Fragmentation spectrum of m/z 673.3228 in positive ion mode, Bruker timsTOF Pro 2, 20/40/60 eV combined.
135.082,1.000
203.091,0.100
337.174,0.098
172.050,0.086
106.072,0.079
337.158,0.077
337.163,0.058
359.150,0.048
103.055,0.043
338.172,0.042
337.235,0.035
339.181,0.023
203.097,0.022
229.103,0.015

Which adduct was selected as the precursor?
[2M+H]+
Exact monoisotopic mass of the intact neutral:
336.1586
Anyone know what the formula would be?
C19H20N4O2
Molecular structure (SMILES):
COc1ccc(C(C)N(C)C(=O)c2cnn(-c3ccccc3)n2)cc1
What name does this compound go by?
N-[1-(4-methoxyphenyl)ethyl]-N-methyl-2-phenyl-2H-1,2,3-triazole-4-carboxamide
